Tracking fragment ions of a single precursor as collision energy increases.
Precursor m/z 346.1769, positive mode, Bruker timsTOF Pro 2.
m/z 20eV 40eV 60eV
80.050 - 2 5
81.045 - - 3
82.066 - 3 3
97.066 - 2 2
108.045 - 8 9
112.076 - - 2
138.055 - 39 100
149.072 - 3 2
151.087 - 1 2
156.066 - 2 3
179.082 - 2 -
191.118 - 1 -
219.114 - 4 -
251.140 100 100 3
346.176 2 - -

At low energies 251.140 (C13H19N2O3+) dominates the spectrum; 138.055 (C7H8NO2+) does so at high energies.
- Identify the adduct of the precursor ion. [M+H]+
- Identify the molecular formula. C18H23N3O4
- Write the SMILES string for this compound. c1(OCC2CC(OC)CN2C(=O)c2cc(CCC)on2)cccnc1
